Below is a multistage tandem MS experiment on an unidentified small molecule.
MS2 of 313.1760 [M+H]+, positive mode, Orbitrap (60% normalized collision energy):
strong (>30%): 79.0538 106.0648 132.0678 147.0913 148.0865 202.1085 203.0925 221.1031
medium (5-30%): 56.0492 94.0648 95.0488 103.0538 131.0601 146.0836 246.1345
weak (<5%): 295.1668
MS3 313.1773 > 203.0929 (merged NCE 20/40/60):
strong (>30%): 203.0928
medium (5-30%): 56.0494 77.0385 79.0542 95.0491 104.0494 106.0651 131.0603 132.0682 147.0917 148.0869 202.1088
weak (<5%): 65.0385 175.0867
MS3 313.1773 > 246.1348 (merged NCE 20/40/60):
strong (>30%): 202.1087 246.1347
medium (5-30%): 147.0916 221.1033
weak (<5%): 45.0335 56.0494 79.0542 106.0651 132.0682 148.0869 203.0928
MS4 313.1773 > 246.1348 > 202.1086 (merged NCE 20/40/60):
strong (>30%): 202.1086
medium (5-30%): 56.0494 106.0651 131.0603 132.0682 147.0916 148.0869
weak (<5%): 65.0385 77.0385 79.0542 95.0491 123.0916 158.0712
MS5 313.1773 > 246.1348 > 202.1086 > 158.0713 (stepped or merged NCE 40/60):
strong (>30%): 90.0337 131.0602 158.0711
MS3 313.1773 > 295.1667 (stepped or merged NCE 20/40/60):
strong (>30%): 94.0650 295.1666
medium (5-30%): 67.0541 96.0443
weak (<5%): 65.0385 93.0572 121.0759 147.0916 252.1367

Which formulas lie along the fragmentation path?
C16H21N6O+ -(C6H10N2)-> C10H11N4O+
C16H21N6O+ -(C4H5N)-> C12H16N5O+ -(C2H4O)-> C10H12N5+ -(CH4N2)-> C9H8N3+
C16H21N6O+ -(H2O)-> C16H19N6+
Q: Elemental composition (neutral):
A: C16H20N6O
Q: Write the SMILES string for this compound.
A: Cc1nn(C)c(C)c1-c1cc(C(=O)NCCn2cccc2)[nH]n1
